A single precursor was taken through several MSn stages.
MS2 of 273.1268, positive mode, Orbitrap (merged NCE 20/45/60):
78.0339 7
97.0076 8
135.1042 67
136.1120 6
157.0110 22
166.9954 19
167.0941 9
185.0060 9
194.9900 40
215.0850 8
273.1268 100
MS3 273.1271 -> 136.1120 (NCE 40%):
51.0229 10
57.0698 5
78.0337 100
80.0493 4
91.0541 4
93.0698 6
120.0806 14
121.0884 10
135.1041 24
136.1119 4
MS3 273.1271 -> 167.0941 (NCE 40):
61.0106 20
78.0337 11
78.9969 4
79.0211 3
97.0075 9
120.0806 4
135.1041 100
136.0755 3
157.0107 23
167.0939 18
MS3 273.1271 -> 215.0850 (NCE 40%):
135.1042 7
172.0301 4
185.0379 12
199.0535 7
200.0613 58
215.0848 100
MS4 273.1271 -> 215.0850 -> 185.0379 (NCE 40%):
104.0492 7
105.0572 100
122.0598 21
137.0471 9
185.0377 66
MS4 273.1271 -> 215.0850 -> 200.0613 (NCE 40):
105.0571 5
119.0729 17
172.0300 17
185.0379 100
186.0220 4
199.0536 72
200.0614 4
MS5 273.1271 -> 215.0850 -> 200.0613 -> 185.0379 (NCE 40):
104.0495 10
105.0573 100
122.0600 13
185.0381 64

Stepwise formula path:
C12H21N2O3S+ -(C3H7NO3S)-> C9H14N+
C12H21N2O3S+ -(C3H6O)-> C9H15N2O2S+ -(C2H6)-> C7H9N2O2S+
C12H21N2O3S+ -(C3H6O)-> C9H15N2O2S+ -(CH3)-> C8H12N2O2S+ -(CH3)-> C7H9N2O2S+
- Name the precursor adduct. [M+H]+
- Neutral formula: C12H20N2O3S
- Canonical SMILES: CC(O)CNS(=O)(=O)c1ccc(C(C)(C)C)nc1
